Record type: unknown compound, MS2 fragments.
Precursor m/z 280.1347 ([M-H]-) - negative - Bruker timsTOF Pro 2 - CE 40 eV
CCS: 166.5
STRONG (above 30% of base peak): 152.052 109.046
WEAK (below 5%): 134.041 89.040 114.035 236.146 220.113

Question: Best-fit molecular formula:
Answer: C15H20FNO3
Question: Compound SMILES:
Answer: CCC(CC)(CC(=O)O)NC(=O)c1ccc(F)cc1C
